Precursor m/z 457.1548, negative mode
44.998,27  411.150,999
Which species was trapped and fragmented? [M+HCOO]-
Neutral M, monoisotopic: 412.1569
Identify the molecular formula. C21H24N4O3S
Assign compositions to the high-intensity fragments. 411.150 C21H23N4O3S-
What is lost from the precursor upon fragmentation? CH2O2 (formic acid from the adduct) to 411.150
What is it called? 1-[(1-ETHYL-1H-IMIDAZOL-4-YL)SULFONYL]-N-(NAPHTHALEN-1-YL)PIPERIDINE-4-CARBOXAMIDE
Which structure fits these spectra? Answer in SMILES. CCn1cnc(S(=O)(=O)N2CCC(C(=O)Nc3cccc4ccccc34)CC2)c1
Which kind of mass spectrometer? Orbitrap ID-X
Collision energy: 20% (normalized)
